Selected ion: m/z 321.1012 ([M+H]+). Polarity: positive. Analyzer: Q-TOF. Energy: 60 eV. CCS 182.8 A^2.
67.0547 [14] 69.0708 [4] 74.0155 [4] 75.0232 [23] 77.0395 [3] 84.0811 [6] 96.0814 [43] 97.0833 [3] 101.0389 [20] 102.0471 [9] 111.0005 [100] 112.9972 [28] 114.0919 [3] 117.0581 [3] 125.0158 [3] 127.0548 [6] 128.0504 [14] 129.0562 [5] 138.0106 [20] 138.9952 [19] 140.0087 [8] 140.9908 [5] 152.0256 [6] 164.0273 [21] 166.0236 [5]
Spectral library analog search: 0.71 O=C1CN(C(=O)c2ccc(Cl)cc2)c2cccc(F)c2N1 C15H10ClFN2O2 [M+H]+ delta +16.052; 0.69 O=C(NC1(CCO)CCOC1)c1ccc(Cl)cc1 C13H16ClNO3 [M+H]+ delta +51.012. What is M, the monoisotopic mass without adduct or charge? 320.0928. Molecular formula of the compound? C16H17ClN2O3. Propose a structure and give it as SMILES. O=C(O)C1(NCc2cc(-c3ccc(Cl)cc3)no2)CCCC1.
